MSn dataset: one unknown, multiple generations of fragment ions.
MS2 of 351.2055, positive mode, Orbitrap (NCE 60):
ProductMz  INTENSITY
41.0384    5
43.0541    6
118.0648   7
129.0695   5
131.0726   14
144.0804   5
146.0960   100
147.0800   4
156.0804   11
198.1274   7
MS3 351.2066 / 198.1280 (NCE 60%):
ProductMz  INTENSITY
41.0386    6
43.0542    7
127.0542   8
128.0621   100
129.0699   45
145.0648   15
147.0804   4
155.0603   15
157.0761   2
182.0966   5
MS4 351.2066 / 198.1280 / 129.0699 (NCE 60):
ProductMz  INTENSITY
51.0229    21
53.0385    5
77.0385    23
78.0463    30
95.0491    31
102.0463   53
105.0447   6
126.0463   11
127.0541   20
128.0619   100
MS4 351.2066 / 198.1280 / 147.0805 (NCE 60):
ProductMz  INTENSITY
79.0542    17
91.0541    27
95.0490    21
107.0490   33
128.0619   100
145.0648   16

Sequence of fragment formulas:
C22H27N2O2+, minus C8H11NO2 gives C14H16N+, minus C4H7N gives C10H9+
Question: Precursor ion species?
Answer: [M+H]+
Question: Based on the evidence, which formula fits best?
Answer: C22H26N2O2
Question: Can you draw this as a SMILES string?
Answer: CC(=O)N(c1ccccc1)C1CC(C)N(C(=O)C(C)C)c2ccccc21
